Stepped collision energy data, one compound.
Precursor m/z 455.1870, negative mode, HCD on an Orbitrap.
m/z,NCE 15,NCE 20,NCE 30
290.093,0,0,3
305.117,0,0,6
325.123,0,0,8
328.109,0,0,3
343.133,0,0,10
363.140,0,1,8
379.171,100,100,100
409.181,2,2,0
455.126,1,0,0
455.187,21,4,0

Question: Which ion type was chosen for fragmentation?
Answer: [M+HCOO]-
Question: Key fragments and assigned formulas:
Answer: 379.171 C21H25F2O4-
Question: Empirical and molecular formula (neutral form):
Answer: C22H28F2O5
Question: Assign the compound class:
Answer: Steroids and steroid derivatives / Hydroxysteroids
Question: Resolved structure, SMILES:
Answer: CC1CC2C3CC(F)C4=CC(=O)C=CC4(C)C3(F)C(O)CC2(C)C1(O)C(=O)CO
